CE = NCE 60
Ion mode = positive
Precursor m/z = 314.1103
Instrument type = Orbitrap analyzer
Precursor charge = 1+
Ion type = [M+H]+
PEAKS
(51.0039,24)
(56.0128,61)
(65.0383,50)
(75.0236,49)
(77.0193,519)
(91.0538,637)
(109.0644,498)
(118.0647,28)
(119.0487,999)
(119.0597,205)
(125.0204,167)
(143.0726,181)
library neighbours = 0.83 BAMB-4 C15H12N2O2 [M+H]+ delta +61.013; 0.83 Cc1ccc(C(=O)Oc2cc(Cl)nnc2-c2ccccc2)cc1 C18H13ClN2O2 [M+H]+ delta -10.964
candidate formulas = C10H21FN3O3PS (+1.6 ppm), C14H14F3N3O2 (-2.5 ppm), C15H18F2NO2P (-4.1 ppm); 23 CHNOPSFCl formulas within 5 ppm
formula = C14H14F3N3O2
precursor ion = C14H15F3N3O2+
fragments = 125.0204 C4H4F3O+; 119.0597 C7H7N2+; 91.0538 C7H7+; 77.0193 C3H3F2+; 56.0128 C2H2NO+
groups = amide; benzene ring; trifluoromethyl
smiles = Cc1cccc(-c2nc(CNC(=O)CCC(F)(F)F)no2)c1
name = 4,4,4-trifluoro-N-{[5-(3-methylphenyl)-1,2,4-oxadiazol-3-yl]methyl}butanamide
